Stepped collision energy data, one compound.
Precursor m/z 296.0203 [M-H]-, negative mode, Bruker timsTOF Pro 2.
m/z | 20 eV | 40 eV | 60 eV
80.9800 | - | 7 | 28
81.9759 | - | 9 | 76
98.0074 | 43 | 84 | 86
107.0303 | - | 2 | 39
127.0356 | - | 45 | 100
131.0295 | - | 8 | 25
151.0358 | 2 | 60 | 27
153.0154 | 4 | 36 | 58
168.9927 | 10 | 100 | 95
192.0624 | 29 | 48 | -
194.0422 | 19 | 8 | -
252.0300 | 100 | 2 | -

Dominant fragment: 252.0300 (C12H8F2NOS-) at low energy, 127.0356 (C7H5F2-) at high energy.
fragments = 252.0300 C12H8F2NOS-; 153.0154 C8H3F2O-; 127.0356 C7H5F2-; 107.0303 C7H4F-; 98.0074 C4H4NS-; 80.9800 C4HS-
formula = C13H9F2NO3S
smiles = O=C(Cc1ccc(F)c(F)c1)Nc1cc(C(=O)O)cs1
